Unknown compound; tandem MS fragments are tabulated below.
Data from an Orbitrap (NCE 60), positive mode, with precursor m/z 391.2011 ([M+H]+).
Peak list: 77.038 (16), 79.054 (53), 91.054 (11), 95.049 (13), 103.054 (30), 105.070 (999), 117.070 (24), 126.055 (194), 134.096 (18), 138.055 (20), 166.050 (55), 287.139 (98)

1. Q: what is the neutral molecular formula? C24H26N2O3
2. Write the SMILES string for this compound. c1cccc(CCNC(=O)Cn2cc(OCc3ccc(C)cc3)c(=O)cc2C)c1
